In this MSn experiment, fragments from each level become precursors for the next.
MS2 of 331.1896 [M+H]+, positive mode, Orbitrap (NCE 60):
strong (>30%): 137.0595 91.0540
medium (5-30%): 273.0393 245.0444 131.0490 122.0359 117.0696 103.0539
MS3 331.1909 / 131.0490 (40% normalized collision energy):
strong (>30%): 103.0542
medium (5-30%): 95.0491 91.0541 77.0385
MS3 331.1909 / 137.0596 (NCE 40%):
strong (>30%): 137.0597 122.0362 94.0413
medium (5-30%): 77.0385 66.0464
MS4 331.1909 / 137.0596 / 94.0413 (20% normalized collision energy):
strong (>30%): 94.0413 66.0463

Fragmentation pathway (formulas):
C20H27O4+, minus C11H20O3 gives C9H7O+
C20H27O4+, minus C12H18O2 gives C8H9O2+, minus C2H3O gives C6H6O+
What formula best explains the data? C20H26O4. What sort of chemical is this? Linear diarylheptanoids. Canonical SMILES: COc1cc(CCC(O)CC(O)CCc2ccccc2)ccc1O. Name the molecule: 1-(4-hydroxy-3-methoxyphenyl)-7-phenylheptane-3,5-diol. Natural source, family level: Zingiberaceae.
